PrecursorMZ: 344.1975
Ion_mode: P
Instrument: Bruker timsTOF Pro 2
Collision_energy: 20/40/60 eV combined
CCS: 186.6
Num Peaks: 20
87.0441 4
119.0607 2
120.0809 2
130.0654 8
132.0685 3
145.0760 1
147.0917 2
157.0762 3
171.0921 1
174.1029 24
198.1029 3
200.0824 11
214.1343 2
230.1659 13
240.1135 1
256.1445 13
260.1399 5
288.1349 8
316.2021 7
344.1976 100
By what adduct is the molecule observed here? [M+H]+. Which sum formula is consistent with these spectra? C19H25N3O3. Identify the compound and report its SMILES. Cc1c(C(C)(C)C)nn(-c2ccccc2)c1NC(=O)C1COCCO1.
